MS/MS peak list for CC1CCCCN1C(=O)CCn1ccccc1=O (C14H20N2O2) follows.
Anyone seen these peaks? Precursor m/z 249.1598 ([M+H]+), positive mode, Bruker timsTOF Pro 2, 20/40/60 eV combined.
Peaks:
mass/charge:
154.123; 150.056; 96.045; 100.113; 249.161; 98.097; 78.035; 84.045
intensity:
100; 55; 28; 12; 6; 5; 4; 3
ion:
C9H16NO+; C8H8NO2+; C5H6NO+; C6H14N+; C14H21N2O2+; C6H12N+; C5H4N+; C4H6NO+
CCS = 156.3
